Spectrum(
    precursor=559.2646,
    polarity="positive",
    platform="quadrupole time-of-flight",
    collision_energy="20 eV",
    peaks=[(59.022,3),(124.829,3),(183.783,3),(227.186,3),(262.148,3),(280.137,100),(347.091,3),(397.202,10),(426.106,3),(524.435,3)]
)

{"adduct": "[2M+H]+", "formula": "C15H21NO2S", "fragments": "280.137 C15H22NO2S+"}
